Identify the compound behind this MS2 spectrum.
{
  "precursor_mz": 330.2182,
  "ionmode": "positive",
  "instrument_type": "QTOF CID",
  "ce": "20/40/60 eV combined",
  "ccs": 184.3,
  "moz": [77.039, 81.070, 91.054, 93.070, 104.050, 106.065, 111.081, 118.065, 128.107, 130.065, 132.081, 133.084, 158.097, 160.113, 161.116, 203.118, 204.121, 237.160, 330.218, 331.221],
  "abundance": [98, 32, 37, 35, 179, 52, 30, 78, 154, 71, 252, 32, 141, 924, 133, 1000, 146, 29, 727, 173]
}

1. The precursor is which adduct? [M+H]+
2. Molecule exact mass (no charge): 329.2103
3. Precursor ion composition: C19H28N3O2+
4. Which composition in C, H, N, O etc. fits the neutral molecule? C19H27N3O2
5. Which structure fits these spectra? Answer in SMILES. N1(c2ccccc2)CCCC(NC(=O)N2CCC3(CCOC3)C2)C1
